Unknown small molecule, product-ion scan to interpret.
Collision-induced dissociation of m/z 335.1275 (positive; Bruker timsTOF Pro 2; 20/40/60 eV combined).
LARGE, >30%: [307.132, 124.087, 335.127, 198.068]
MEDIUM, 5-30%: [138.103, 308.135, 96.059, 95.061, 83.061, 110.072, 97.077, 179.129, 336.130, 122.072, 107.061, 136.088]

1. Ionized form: [M+H]+
2. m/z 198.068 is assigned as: C10H13ClNO+
3. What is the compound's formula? C16H19ClN4O2
4. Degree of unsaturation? 9
5. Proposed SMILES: Cn1cc(N2CCN(CCOc3ccc(Cl)cc3)CC2=O)cn1
